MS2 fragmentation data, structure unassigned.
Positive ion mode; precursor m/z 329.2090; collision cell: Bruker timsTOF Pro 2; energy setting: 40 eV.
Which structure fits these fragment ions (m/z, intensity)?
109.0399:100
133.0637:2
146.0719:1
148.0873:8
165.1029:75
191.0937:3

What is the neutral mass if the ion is [M+H]+? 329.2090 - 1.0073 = 328.2017 Da.
10 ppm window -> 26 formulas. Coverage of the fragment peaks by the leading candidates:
C17H24N6O +1.7 ppm, 100%
C14H25FN6O2 -1.8 ppm, 100%
C15H29N4O2P -3.3 ppm, 99%
C14H28N6OS -8.6 ppm, 98%
C17H29FN2OS +9.9 ppm, 99%
Tied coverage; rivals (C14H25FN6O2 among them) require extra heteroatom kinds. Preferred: C17H24N6O, +1.7 ppm, RDBE 9.
Reading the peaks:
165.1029 C9H13N2O+, loss of C8H12N4
148.0873 C8H10N3+, loss of C9H15N3O
109.0399 C5H5N2O+, loss of C12H20N4
Record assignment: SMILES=Cc1c(C(=O)N2CCCC2c2ccc(N)nn2)cnn1CC(C)C; formula=C17H24N6O
